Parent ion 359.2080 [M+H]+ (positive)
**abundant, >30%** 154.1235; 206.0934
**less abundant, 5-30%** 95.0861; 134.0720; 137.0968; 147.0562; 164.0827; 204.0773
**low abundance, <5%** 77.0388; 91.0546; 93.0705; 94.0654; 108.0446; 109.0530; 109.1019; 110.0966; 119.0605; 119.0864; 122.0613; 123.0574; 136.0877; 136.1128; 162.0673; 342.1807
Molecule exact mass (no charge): 358.2005
Predicted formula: C19H26N4O3
For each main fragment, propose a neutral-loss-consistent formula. 206.0934 C10H12N3O2+, 204.0773 C10H10N3O2+, 154.1235 C9H16NO+, 137.0968 C9H13O+, 95.0861 C7H11+
Which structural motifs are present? amide, primary amine, benzene ring
Which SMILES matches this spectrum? Cc1nc(COc2ccc(NC(=O)CC3(CN)CCCCC3)cc2)no1
Substance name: 2-[1-(aminomethyl)cyclohexyl]-N-{4-[(5-methyl-1,2,4-oxadiazol-3-yl)methoxy]phenyl}acetamide
MS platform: Bruker timsTOF Pro 2
CE: 40 eV
CCS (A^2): 202.0
